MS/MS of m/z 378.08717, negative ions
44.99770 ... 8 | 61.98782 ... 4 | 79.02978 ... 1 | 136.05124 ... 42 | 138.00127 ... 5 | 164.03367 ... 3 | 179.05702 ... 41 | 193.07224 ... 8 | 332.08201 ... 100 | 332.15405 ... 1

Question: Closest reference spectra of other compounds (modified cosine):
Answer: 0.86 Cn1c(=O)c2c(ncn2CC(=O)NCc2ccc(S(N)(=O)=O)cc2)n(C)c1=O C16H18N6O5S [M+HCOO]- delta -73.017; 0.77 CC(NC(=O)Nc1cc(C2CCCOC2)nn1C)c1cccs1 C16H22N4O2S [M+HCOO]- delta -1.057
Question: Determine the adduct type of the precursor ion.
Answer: [M+HCOO]-
Question: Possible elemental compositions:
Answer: C15H8FN9 (+0.9 ppm), C14H15N5O3S (-1.8 ppm), C8H18Cl2FN7O2 (+2.0 ppm), C13H23Cl2F2NS (-2.0 ppm), C13H19NO7S (+2.2 ppm); 34 CHNOPSFCl formulas within 5 ppm
Question: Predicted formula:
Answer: C14H15N5O3S
Question: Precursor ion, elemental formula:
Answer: C15H16N5O5S-
Question: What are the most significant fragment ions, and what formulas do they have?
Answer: 332.08201 C14H14N5O3S-; 193.07224 C8H9N4O2-; 179.05702 C7H7N4O2-
Question: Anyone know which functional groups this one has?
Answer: amide, thiophene, imidazole, pyrimidine
Question: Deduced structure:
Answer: Cn1c(=O)c2c(ncn2CC(=O)NCc2ccsc2)n(C)c1=O
Question: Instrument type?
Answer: Orbitrap ID-X
Question: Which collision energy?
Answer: merged NCE 15/20/60
